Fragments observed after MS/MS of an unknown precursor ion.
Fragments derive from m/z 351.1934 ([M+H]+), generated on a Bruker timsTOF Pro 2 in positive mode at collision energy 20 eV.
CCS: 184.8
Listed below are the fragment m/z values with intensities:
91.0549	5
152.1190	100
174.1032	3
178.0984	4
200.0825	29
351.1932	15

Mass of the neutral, [M+H]+ basis: 351.1934 - 1.0073 = 350.1861 Da
Accurate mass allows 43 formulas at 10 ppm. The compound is C19H22N6O (+1.8 ppm, 12 rings plus double bonds).
Peak-by-peak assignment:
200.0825 C11H10N3O+, loss of C8H13N3
178.0984 C9H12N3O+, loss of C10H11N3
174.1032 C10H12N3+, loss of C9H11N3O
152.1190 C8H14N3+, loss of C11H9N3O
91.0549 C7H7+, loss of C12H16N6O; benzyl/tropylium
Q: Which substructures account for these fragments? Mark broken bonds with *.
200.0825 *C(=O)Nc1ccn(Cc2ccccc2)n1
178.0984 *C(=O)N1CCCC(c2ncc[nH]2)C1
174.1032 *Nc1ccn(Cc2ccccc2)n1
152.1190 *N1CCCC(c2ncc[nH]2)C1
These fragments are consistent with N-(1-benzyl-1H-pyrazol-3-yl)-3-(1H-imidazol-2-yl)piperidine-1-carboxamide, C19H22N6O (O=C(Nc1ccn(Cc2ccccc2)n1)N1CCCC(c2ncc[nH]2)C1).
